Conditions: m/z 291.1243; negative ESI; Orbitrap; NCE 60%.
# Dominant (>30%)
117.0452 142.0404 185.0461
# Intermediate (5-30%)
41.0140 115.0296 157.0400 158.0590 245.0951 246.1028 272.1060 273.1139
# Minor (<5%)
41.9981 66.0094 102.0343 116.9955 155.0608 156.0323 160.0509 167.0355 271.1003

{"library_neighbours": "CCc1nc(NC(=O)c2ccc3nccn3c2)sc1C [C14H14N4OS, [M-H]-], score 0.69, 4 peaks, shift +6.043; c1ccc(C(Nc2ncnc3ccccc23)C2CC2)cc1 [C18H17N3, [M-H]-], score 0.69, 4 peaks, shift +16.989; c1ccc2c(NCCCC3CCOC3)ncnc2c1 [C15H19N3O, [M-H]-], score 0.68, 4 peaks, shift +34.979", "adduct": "[M-H]-", "formula": "C17H16N4O", "fragments": "273.1139 C17H13N4-; 185.0461 C9H5N4O-; 142.0404 C8H4N3-", "diagnostic_ions": "41.9981 = cyanate", "rdbe": "12", "groups": "amide, benzene ring", "smiles": "Cc1cc(C)cc(C(=O)Nc2ccccc2-c2ncn[nH]2)c1"}
